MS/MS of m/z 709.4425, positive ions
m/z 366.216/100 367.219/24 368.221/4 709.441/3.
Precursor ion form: [2M+Na]+. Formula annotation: C20H29N3O2. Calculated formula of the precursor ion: C40H58N6NaO4+. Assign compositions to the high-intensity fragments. 366.216 C20H29N3NaO2+. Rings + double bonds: 8. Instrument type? Bruker timsTOF Pro 2. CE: 20 eV. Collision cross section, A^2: 269.2.
